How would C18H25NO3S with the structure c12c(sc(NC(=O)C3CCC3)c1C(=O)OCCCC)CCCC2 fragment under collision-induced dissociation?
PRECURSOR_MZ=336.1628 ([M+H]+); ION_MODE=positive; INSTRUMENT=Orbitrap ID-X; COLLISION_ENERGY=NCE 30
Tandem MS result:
(262.0898 100) "C14H16NO2S+", (254.1210 50) "C13H20NO2S+", (234.0587 3) "C12H12NO2S+", (198.0585 7) "C9H12NO2S+", (180.0479 28) "C9H10NOS+", (83.0491 3) "C5H7O+", (55.0542 13) "C4H7+"
